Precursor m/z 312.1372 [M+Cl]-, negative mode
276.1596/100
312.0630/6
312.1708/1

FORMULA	C16H23NO3
FRAGMENTS	276.1596 C16H22NO3-
NEUTRAL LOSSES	ClH (hydrogen chloride) to 276.1596
SMILES	CC(C)c1ccc(C(=O)NC2CCCCC2O)c(O)c1
INSTRUMENT	Orbitrap ID-X
COLLISION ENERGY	NCE 20
